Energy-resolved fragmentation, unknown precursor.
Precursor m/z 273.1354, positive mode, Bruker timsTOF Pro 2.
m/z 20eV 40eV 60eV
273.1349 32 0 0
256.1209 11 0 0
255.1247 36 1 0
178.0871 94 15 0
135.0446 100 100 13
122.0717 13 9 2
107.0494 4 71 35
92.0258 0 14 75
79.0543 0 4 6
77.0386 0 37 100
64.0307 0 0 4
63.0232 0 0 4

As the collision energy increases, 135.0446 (C8H7O2+) gives way to 77.0386 (C6H5+) as the dominant ion.
Fragmented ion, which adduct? [M+H]+. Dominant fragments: 255.1247 C14H15N4O+, 178.0871 C10H12NO2+, 135.0446 C8H7O2+, 122.0717 C6H8N3+, 107.0494 C7H7O+, 92.0258 C4H2N3+, 77.0386 C6H5+. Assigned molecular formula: C14H16N4O2. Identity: 3-methoxy-N-{2-[(pyrazin-2-yl)amino]ethyl}benzamide. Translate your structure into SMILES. COc1cccc(C(=O)NCCNc2cnccn2)c1.
